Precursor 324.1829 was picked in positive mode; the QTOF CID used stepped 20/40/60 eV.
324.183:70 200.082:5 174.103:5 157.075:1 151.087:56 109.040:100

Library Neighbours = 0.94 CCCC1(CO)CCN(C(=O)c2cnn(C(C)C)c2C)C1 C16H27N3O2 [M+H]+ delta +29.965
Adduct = [M+H]+
Candidate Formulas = C10H23ClFN9 (+2.2 ppm), C18H21N5O (+3.1 ppm), C14H26FNO6 (+3.7 ppm), C17H25NO5 (+7.3 ppm), C12H26ClN5O3 (+9.9 ppm); 21 CHNOPSFCl formulas within 10 ppm
Formula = C18H21N5O
Rdbe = 11
Groups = amide, benzene ring, imidazole, pyrazole
Name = N-[5-(1H-imidazol-2-yl)-2-methylphenyl]-5-methyl-1-(propan-2-yl)-1H-pyrazole-3-carboxamide
Smiles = Cc1ccc(-c2ncc[nH]2)cc1NC(=O)c1cc(C)n(C(C)C)n1
